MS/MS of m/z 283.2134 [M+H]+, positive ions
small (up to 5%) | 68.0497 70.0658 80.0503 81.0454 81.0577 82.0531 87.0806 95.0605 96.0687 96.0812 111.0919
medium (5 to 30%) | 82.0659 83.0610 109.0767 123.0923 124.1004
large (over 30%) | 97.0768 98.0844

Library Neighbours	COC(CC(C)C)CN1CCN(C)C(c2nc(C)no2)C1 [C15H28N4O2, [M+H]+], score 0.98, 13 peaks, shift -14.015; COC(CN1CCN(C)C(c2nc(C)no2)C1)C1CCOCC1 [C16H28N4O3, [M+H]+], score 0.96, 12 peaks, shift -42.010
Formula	C14H26N4O2
Fragments	98.0844 C5H10N2+, 97.0768 C5H9N2+, 83.0610 C4H7N2+
Name	4-(2-methoxy-3-methylbutyl)-1-methyl-2-(3-methyl-1,2,4-oxadiazol-5-yl)piperazine
Smiles	COC(CN1CCN(C)C(c2nc(C)no2)C1)C(C)C
Instrument	Bruker timsTOF Pro 2
Collision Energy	60 eV
Ccs	164.6
